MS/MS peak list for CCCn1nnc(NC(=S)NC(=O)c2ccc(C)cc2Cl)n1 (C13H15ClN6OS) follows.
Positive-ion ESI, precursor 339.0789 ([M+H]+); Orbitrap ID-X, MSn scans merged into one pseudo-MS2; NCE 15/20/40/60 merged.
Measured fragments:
# s [> 30 %]
89.0385 [C7H5+] 125.0151 [C7H6Cl+] 153.0100 [C8H6ClO+]
# m [5–30 %]
63.0229 90.0463 [C7H6+] 98.9995
# w [≤ 5 %]
65.0385 72.9838
